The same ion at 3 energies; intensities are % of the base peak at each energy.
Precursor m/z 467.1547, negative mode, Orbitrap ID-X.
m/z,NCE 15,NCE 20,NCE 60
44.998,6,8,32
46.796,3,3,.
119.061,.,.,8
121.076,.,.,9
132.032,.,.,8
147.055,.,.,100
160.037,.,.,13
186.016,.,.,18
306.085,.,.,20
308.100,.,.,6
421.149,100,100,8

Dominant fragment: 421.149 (C20H20F3N4O3-) at low energy, 147.055 (C8H7N2O-) at high energy.
{"adduct": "[M+HCOO]-", "fragments": "421.149 C20H20F3N4O3-; 147.055 C8H7N2O-", "formula": "C20H21F3N4O3", "smiles": "C(C(=O)Nc1cccc(C(F)(F)F)c1)n1nc(C(=O)N2CCOCC2)cc1C1CC1"}
